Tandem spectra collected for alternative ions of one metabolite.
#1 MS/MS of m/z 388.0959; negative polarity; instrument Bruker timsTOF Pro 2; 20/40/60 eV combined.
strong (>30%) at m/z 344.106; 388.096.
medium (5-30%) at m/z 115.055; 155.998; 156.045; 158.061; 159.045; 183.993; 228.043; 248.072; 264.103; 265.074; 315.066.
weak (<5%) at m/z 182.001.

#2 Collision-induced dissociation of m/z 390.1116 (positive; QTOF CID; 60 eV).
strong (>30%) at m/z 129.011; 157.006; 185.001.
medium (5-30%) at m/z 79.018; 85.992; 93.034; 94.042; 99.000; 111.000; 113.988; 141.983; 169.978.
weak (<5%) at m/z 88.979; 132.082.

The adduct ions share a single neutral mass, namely 389.1032 from 388.0959 as [M-H]-, 389.1043 from 390.1116 as [M+H]+.
Provide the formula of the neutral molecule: C20H20ClNO5
Fragmentation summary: from the [M-H]- precursor, 344.106 C19H19ClNO3-, 264.103 C17H14NO2-, 228.043 C10H11ClNO3-, 155.998 C7H5ClO2-, 115.055 C9H7-
Output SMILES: CCOc1c(Cl)cc(C(=O)NC2(C(=O)O)Cc3ccccc3C2)cc1OC
Name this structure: 2-(3-chloro-4-ethoxy-5-methoxybenzamido)-2,3-dihydro-1H-indene-2-carboxylic acid
